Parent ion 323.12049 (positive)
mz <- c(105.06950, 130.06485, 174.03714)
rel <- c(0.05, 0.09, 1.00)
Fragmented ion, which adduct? [M+H]+. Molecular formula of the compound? C19H18N2OS. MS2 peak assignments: 174.03714 C10H8NS+, 130.06485 C9H8N+, 105.06950 C8H9+. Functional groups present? amide, thioether, benzene ring, indole. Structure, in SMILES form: Cn1cc(SCC(=O)N2CCc3ccccc32)c2ccccc21. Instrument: Orbitrap ID-X. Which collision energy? NCE 60.
